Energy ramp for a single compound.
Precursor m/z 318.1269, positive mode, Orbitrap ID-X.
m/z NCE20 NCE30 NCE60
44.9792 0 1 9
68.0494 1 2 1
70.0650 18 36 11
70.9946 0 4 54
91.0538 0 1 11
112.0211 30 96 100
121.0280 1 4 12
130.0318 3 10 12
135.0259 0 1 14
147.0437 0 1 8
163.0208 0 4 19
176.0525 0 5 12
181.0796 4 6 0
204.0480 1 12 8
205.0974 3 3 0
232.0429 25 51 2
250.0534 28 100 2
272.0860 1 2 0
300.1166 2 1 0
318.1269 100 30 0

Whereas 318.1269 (C16H20N3O2S+) is the most intense fragment under gentle conditions, 112.0211 (C5H6NS+) prevails under harsh ones.
1. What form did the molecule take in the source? [M+H]+
2. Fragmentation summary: 232.0429 C12H10NO2S+, 204.0480 C11H10NOS+, 176.0525 C10H10NS+, 130.0318 C5H8NOS+, 121.0280 C7H5O2+, 112.0211 C5H6NS+, 91.0538 C7H7+, 70.0650 C4H8N+
3. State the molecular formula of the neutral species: C16H19N3O2S
4. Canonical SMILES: Cc1nc(COc2cccc(C(=O)NC3CCNC3)c2)cs1
